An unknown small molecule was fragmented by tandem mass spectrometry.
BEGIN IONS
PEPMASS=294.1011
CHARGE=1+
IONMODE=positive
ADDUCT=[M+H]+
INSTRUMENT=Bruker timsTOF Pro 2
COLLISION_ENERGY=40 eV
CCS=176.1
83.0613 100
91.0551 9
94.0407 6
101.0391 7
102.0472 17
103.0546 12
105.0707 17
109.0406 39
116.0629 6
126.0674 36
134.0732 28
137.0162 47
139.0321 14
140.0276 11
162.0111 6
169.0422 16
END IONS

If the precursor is [M+H]+, then M = 294.1011 - 1.0073 = 293.0938 Da.
Taking C14H16ClN3O2 from the 38 candidates at 10 ppm (+2.5 ppm error, RDBE 8).
Main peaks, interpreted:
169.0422 C9H10ClO+, loss of C5H7N3O
139.0321 C8H8Cl+, loss of C6H9N3O2
137.0162 C8H6Cl+, loss of C6H11N3O2
126.0674 C5H8N3O+, loss of C9H9ClO
105.0707 C8H9+, loss of C6H8ClN3O2
102.0472 C8H6+, loss of C6H11ClN3O2
83.0613 C4H7N2+, loss of C10H10ClNO2
Cleavage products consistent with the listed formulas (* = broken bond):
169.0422 *C(COC)c1ccc(Cl)cc1
139.0321 *CC(*)c1ccc(Cl)cc1
137.0162 *CC(*)c1ccc(Cl)cc1
126.0674 *NC(=O)c1ccnn1C
Solution: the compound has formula C14H16ClN3O2 and SMILES COCC(NC(=O)c1ccnn1C)c1ccc(Cl)cc1.
